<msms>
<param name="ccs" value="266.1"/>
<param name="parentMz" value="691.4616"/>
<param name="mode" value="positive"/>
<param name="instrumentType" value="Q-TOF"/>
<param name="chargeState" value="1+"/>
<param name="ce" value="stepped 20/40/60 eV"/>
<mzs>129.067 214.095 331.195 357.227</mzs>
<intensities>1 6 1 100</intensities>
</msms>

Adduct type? [2M+Na]+. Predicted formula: C18H30N4O2. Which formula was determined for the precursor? C36H60N8NaO4+. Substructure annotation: urea; morpholine; imidazole. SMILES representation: CC(C)CC1COCCN1C(=O)NCCc1cn2c(n1)CCCC2.
